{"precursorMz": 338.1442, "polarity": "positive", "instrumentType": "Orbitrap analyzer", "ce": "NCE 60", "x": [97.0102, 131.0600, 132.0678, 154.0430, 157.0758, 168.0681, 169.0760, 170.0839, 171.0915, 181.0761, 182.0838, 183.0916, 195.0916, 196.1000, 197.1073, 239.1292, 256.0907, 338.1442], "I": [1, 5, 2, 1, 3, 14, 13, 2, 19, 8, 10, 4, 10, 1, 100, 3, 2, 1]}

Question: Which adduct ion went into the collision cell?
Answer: [M+H]+
Question: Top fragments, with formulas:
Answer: 197.1073 C13H13N2+; 195.0916 C13H11N2+; 171.0915 C11H11N2+; 169.0760 C11H9N2+; 168.0681 C11H8N2+
Question: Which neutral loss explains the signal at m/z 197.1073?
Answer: C5H7N3S
Question: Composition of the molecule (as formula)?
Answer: C18H19N5S
Question: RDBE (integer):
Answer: 12
Question: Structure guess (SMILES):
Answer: c1cnc2nc(C3CCN(c4nnc(C5CC5)s4)CC3)ccc2c1
